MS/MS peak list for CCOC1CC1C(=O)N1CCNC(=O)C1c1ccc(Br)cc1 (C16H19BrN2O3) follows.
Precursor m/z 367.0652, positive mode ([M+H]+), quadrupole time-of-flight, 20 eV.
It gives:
321.0239 100 [C14H14BrN2O2+], 194.9812 29 [C9H8Br+], 293.0293 28 [C13H14BrN2O+], 99.0555 25 [C4H7N2O+], 367.0663 25 [C16H20BrN2O3+], 156.1026 19 [C8H14NO2+], 125.0711 12 [C6H9N2O+], 339.0708 12 [C15H20BrN2O2+], 255.0130 11 [C10H12BrN2O+], 85.0291 9 [C4H5O2+], 116.0624 8, 222.9757 5 [C10H8BrO+], 110.0603 5 [C6H8NO+], 113.0603 2 [C6H9O2+]
